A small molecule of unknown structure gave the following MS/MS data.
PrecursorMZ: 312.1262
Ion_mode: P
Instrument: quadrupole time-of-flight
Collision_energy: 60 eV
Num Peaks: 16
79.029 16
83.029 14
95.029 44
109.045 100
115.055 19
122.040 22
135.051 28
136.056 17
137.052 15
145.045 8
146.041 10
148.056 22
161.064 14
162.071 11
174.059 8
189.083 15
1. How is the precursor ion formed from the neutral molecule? [M+H]+
2. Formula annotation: C16H14FN5O
3. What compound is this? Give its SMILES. O=C(NCCc1ccn(-c2ccc(F)cc2)n1)c1cnccn1
